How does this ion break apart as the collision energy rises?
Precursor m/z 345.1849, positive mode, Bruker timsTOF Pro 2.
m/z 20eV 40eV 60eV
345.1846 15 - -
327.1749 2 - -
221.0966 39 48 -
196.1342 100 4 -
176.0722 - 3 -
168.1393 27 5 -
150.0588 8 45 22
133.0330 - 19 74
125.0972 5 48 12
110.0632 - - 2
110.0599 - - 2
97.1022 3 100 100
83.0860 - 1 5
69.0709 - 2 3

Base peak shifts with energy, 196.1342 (C11H18NO2+) first, then 97.1022 (C7H13+) at the top of the ramp.
How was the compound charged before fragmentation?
[M+H]+
Peak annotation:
196.1342 C11H18NO2+, 168.1393 C10H18NO+, 150.0588 C5H12NO2S+, 133.0330 C5H9O2S+, 125.0972 C8H13O+, 97.1022 C7H13+
Which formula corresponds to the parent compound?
C16H28N2O4S
Predicted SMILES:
CC(NC(=O)CC1CCCCC1)C(=O)NCC1CCS(=O)(=O)C1
